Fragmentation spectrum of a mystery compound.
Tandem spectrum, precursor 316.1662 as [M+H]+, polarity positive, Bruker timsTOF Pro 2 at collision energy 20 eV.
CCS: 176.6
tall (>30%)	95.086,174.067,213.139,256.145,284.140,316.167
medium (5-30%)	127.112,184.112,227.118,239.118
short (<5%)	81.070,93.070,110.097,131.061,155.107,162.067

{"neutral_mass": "315.1583", "precursor_ion": "C17H22N3O3+", "fragments": "284.140 C16H18N3O2+, 256.145 C15H18N3O+, 213.139 C14H17N2+, 174.067 C9H8N3O+, 95.086 C7H11+", "neutral_losses": "CH4O (methanol) to 284.140", "formula": "C17H21N3O3", "rdbe": "9", "groups": "amide; methoxy; benzene ring", "smiles": "COCCC1(c2nc(-c3ccc(C(N)=O)cc3)no2)CCCC1", "name": "4-{5-[1-(2-methoxyethyl)cyclopentyl]-1,2,4-oxadiazol-3-yl}benzamide"}
